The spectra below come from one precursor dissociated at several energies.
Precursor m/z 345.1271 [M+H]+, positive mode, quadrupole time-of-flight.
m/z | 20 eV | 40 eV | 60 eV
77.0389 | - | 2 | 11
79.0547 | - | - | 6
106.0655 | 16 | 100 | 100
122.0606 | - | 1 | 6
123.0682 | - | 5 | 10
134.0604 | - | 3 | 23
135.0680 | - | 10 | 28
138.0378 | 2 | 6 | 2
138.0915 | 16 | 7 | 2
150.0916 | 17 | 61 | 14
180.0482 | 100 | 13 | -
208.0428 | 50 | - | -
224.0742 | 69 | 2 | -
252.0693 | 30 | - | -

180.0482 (C9H10NOS+) rules the low-energy spectrum, and 106.0655 (C7H8N+) rules the high-energy one.
1. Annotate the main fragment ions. 252.0693 C12H14NO3S+, 224.0742 C11H14NO2S+, 208.0428 C10H10NO2S+, 180.0482 C9H10NOS+, 150.0916 C9H12NO+, 138.0915 C8H12NO+, 135.0680 C8H9NO+, 134.0604 C8H8NO+
2. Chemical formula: C18H20N2O3S
3. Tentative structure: C(SCC(=O)Nc1ccccc1)C(=O)Nc1cc(C)ccc1OC
